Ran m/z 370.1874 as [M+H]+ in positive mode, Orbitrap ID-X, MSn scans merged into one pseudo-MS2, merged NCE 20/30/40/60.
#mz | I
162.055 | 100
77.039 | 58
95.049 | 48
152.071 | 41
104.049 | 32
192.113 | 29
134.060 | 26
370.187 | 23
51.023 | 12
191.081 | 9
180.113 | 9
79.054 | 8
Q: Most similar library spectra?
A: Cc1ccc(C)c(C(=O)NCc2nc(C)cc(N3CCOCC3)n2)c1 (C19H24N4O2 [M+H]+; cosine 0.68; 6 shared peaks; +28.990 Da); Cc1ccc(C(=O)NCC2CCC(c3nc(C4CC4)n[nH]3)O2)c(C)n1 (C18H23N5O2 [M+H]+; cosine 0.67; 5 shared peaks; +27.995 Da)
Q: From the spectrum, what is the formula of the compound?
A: C19H23N5O3
Q: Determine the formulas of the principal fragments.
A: 192.113 C10H14N3O+; 191.081 C10H11N2O2+; 180.113 C9H14N3O+; 162.055 C9H8NO2+; 134.060 C8H8NO+; 104.049 C7H6N+; 77.039 C6H5+; 51.023 C4H3+
Q: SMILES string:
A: C1CC(C2CC2)C(c2n[nH]c(=O)n2C)N1C(=O)c1cnc2c(c1)CCOC2
